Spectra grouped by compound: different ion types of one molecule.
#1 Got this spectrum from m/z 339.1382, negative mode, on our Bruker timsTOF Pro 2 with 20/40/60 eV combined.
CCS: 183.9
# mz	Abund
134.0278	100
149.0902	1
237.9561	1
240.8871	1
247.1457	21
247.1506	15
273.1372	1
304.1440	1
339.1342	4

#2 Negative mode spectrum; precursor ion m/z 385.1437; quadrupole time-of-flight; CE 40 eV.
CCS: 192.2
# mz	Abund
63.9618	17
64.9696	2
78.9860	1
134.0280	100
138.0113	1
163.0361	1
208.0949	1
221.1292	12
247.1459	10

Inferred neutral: 340.1455 from 339.1382 as [M-H]-; 340.1455 from 385.1437 as [M+HCOO]-
Q: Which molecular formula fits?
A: C16H24N2O4S
Q: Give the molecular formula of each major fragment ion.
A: from the [M+HCOO]- precursor, 247.1459 C14H19N2O2-, 221.1292 C12H17N2O2-, 134.0280 C4H8NO2S-, 63.9618 O2S-
Q: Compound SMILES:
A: COc1ccc(CC(C)CNC(=O)N2CCS(=O)(=O)CC2)cc1
